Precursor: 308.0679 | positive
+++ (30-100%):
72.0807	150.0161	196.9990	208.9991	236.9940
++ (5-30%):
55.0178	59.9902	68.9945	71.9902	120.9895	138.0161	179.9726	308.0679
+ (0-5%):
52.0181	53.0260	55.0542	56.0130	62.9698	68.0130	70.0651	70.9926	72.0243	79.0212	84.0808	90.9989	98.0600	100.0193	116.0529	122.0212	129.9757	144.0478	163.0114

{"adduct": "[M+H]+", "formula": "C11H12F3N3O2S", "smiles": "O=C(CSc1nc(=O)cc(C(F)(F)F)[nH]1)N1CCCC1", "instrument": "Orbitrap ID-X, MSn scans merged into one pseudo-MS2", "collision_energy": "NCE 20/30/40/60 merged"}
